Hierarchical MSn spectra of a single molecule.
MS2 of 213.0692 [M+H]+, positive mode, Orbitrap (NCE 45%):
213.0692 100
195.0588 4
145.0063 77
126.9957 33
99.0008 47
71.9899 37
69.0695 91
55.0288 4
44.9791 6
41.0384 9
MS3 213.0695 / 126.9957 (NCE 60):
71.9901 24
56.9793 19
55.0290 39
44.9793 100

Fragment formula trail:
C9H13N2O2S+, minus C5H10O gives C4H3N2OS+
Formula: C9H12N2O2S
Smiles: O=C(O)c1csc(NC2CCCC2)n1
